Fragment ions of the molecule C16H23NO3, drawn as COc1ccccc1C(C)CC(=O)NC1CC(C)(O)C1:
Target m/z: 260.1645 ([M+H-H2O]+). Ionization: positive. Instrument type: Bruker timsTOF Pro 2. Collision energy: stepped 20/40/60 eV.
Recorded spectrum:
strong (>30%): 105.0701 [C8H9+] 135.0810 [C9H11O+]
medium (5-30%): 77.0386 [C6H5+] 79.0544 [C6H7+] 84.0810 [C5H10N+] 103.0547 [C8H7+] 260.1646 [C16H22NO2+]
Ion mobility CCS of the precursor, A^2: 157.4
